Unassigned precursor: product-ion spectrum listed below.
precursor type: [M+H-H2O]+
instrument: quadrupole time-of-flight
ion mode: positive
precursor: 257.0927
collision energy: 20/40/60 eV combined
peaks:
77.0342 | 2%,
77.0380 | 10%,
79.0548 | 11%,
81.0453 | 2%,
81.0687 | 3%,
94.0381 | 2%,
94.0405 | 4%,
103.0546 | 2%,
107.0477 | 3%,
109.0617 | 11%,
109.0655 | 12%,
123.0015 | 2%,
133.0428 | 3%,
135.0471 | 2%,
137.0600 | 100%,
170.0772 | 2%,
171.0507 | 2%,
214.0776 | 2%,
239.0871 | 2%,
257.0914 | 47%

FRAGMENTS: 137.0600 C8H9O2+, 109.0655 C7H9O+, 94.0405 C6H6O+, 81.0687 C6H9+, 79.0548 C6H7+, 77.0380 C6H5+
DIAGNOSTIC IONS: 77.0380 = phenyl
FORMULA: C14H14N2O4
GROUPS: amide; phenol; methoxy; benzene ring; pyridine
SMILES: c1(OCC(=O)Nc2cccnc2O)cccc(OC)c1
NAME: N-(2-hydroxypyridin-3-yl)-2-(3-methoxyphenoxy)acetamide
